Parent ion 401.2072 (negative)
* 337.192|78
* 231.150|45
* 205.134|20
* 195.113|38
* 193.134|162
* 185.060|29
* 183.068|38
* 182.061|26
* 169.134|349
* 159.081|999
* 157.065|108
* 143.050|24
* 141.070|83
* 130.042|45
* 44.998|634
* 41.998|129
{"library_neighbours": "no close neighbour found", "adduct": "[M+HCOO]-", "neutral_mass": "356.2100", "candidate_formulas": "C15H29N6O2P (+0.1 ppm), C19H30F2N2S (-2.2 ppm), C21H28N2O3 (-2.8 ppm), C12H30FN6O3P (-3.1 ppm); 19 CHNOPSFCl formulas within 5 ppm", "formula": "C21H28N2O3", "precursor_ion": "C22H29N2O5-", "diagnostic_ions": "41.998 = cyanate", "groups": "amide, benzene ring", "smiles": "CC1(C)CCC(NC(=O)C2CC23CCOc2ccccc23)(C(N)=O)CC1", "instrument": "Orbitrap ID-X", "collision_energy": "NCE 60"}
